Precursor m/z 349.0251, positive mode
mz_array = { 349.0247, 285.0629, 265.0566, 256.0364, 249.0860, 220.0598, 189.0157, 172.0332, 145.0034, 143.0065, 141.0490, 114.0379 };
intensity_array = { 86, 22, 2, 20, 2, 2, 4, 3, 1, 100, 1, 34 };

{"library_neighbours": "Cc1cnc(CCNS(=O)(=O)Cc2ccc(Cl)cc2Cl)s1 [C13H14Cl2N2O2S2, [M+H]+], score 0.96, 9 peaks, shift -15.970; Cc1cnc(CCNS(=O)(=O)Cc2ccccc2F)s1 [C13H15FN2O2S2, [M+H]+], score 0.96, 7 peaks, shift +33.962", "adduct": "[M+H]+", "formula": "C13H14ClFN2O2S2", "smiles": "Cc1cnc(CCNS(=O)(=O)Cc2cc(Cl)ccc2F)s1", "instrument": "Bruker timsTOF Pro 2", "collision_energy": "20 eV", "ccs": "174.0"}
